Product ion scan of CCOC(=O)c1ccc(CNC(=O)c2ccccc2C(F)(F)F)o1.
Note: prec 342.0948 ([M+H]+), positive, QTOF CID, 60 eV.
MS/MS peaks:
69.0338 (16), 79.0181 (100), 96.0808 (8), 97.0287 (59), 125.0236 (73), 145.0263 (92), 173.0215 (42)
